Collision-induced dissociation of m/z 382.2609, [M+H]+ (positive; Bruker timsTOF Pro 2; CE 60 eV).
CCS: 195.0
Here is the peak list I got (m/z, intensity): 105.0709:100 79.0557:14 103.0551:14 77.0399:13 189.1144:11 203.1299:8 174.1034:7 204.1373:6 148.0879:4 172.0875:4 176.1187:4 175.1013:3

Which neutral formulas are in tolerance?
C22H31N5O (+2.0 ppm), C20H36N3O2P (-2.3 ppm), C21H36ClN3O (-2.8 ppm), C22H39NS2 (+3.2 ppm); 24 CHNOPSFCl formulas within 10 ppm
Predicted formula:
C22H31N5O
Ion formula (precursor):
C22H32N5O+
For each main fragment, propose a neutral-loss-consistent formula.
105.0709 C8H9+; 103.0551 C8H7+; 79.0557 C6H7+
Peaks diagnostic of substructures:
77.0399 = phenyl
Which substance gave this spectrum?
4-[(3R)-3-(dimethylamino)pyrrolidin-1-yl]-N,5,6-trimethyl-N-[(3-methylphenyl)methyl]pyrimidine-2-carboxamide
Molecular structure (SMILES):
Cc1cccc(CN(C)C(=O)c2nc(C)c(C)c(N3CCC(N(C)C)C3)n2)c1
